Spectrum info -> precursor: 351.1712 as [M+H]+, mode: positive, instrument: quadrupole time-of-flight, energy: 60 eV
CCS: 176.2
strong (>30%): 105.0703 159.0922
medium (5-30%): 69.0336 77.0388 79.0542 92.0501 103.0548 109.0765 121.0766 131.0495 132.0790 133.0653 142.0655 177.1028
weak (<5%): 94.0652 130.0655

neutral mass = 350.1630
precursor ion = C21H23N2O3+
fragments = 177.1028 C10H13N2O+; 159.0922 C10H11N2+; 133.0653 C9H9O+; 131.0495 C9H7O+; 105.0703 C8H9+
diagnostic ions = 77.0388 = phenyl
formula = C21H22N2O3
rdbe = 12
groups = amide; lactam; benzene ring
smiles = O=C(CC1CCOc2ccccc21)Nc1ccccc1N1CCCC1=O
